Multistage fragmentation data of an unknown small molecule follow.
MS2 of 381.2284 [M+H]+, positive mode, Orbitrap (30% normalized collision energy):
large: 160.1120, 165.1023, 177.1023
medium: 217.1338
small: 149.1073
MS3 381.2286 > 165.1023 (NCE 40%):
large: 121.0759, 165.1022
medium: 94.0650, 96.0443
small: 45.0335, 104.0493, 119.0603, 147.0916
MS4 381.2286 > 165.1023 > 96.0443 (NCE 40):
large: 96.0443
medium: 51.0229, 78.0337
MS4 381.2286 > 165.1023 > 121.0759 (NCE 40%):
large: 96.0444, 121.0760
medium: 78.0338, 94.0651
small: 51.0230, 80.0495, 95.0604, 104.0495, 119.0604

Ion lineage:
C22H29N4O2+ -(C13H16N2O)-> C9H13N2O+ -(C4H7N)-> C5H6NO+
C22H29N4O2+ -(C13H16N2O)-> C9H13N2O+ -(C2H4O)-> C7H9N2+
What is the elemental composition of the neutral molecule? C22H28N4O2
Putative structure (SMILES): CN(C)c1ccc(C2(C(=O)NCc3cccnc3N3CCOCC3)CC2)cc1
